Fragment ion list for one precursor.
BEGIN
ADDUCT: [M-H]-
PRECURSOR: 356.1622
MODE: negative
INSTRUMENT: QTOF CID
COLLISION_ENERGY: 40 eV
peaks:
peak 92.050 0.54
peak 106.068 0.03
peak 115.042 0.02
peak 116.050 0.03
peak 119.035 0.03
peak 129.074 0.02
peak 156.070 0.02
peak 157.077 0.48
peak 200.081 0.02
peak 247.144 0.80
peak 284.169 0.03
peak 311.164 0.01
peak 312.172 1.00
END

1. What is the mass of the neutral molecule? 357.1689
2. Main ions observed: 106.068 C7H8N-; 92.050 C6H6N-
3. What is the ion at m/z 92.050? C6H6N-
4. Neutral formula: C19H23N3O4
5. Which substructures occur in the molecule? carboxylic acid; amide; benzene ring; pyrazole
6. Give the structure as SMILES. Cc1c(C(=O)O)cnn1-c1ccc(C(=O)NC(C)C2CCOCC2)cc1
